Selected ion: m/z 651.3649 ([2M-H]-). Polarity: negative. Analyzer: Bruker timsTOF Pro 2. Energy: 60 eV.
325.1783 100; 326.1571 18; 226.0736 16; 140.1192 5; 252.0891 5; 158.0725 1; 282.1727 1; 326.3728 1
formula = C17H22N6O
fragments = 325.1783 C17H21N6O-; 252.0891 C13H10N5O-; 226.0736 C11H8N5O-
smiles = CC(C)CC(CN)Nc1nc2c(cnn2-c2ccccc2)c(=O)[nH]1
